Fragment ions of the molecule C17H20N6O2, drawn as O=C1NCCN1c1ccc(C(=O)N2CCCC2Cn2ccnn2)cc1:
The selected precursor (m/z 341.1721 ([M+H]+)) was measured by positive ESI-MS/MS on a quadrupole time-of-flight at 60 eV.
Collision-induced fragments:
91.0548	76
105.0578	386	C7H7N+
117.0579	56	C8H7N+
118.0648	76	C8H8N+
132.0701	31	C8H8N2+
133.0528	30	C6H5N4+
133.0765	36	C8H9N2+
161.0714	187	C9H9N2O+
189.0664	999	C10H9N2O2+
272.1406	32	C15H18N3O2+
Collision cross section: 174.3
